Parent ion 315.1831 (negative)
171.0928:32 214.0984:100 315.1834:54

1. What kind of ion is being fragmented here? [M-H]-
2. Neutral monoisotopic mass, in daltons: 316.1899
3. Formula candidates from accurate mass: C17H24N4O2 (+1.4 ppm), C12H27F3N4S (-1.5 ppm), C10H21FN10O (+6.3 ppm), C13H20N10 (+9.9 ppm), C17H29FO2S (+10.0 ppm); 19 CHNOPSFCl formulas within 10 ppm
4. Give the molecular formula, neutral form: C17H24N4O2
5. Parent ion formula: C17H23N4O2-
6. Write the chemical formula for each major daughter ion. 214.0984 C12H12N3O-; 171.0928 C11H11N2-
7. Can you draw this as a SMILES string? CC(C)C(NC(=O)N1CCCC(O)C1)c1nc2ccccc2[nH]1
8. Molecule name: N-[1-(1H-1,3-benzodiazol-2-yl)-2-methylpropyl]-3-hydroxypiperidine-1-carboxamide
9. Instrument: Bruker timsTOF Pro 2
10. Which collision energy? 20 eV
11. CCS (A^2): 178.3
